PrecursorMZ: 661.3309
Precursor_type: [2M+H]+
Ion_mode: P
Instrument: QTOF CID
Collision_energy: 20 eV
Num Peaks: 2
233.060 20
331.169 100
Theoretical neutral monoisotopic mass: 330.1613. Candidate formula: C15H26N2O4S.
